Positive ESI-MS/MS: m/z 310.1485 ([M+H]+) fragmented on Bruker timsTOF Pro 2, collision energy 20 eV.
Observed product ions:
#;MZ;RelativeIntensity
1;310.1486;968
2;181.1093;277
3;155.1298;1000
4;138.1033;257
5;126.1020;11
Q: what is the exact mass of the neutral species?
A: 309.1401
Q: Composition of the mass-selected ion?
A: C14H18F2N5O+
Q: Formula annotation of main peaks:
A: 181.1093 C8H13N4O+; 155.1298 C7H15N4+
Q: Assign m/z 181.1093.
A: C8H13N4O+
Q: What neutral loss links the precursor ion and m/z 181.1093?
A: C6H5F2N
Q: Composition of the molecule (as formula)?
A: C14H17F2N5O
Q: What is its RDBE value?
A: 8
Q: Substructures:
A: urea; benzene ring; aryl fluoride
Q: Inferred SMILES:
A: CC(C)c1nnc(CNC(=O)Nc2cc(F)cc(F)c2)n1C
